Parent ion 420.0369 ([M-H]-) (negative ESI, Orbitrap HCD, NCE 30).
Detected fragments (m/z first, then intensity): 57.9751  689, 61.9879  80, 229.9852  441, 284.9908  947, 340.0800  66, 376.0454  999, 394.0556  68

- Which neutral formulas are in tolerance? C22H15NO4S2 (-0.2 ppm), C11H13Cl2F4N7O2 (-0.5 ppm), C12H11ClF3N9OS (-1.5 ppm), C15H13F2NO11 (-3.5 ppm); 134 CHNOPSFCl formulas within 5 ppm
- From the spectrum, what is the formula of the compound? C22H15NO4S2
- Assigned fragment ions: 376.0454 C21H14NO2S2-, 57.9751 CNS-
- Substructures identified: carboxylic acid, lactam, thioether, benzene ring, furan
- What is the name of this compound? Leukadherin-1
- Annotation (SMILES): O=C(O)c1ccc(-c2ccc(C=C3SC(=S)N(Cc4ccccc4)C3=O)o2)cc1
